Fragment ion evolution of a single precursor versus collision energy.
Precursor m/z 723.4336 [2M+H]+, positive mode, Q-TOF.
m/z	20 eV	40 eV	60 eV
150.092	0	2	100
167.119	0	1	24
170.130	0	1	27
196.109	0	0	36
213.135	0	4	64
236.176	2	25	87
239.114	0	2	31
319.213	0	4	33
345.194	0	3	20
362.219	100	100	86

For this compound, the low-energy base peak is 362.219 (C18H28N5O3+) and the high-energy base peak is 150.092 (C9H12NO+).
Question: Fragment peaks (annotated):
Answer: 362.219 C18H28N5O3+; 345.194 C18H25N4O3+; 319.213 C17H27N4O2+; 239.114 C10H15N4O3+; 236.176 C13H22N3O+; 213.135 C9H17N4O2+; 196.109 C9H14N3O2+; 170.130 C8H16N3O+
Question: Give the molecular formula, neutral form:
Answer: C18H27N5O3
Question: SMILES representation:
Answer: CC(C)Cc1c[nH]c(C(=O)N2CC(N(C)C(=O)C3(NC(N)=O)CC3)C2)c1
